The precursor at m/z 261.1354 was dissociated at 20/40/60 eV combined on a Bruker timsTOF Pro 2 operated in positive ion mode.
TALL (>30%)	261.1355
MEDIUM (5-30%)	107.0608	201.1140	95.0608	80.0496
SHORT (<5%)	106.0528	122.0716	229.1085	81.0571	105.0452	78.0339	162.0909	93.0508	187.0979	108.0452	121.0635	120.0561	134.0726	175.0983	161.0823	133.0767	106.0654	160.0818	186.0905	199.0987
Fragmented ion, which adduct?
[M+H]+
Write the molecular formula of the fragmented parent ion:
C13H17N4O2+
Interpret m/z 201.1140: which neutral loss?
C2H4O2
Formula:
C13H16N4O2
What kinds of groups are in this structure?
ester; methoxy
Which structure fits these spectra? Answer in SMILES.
COC(=O)C1CCc2nnc(-c3cccn3C)n2C1
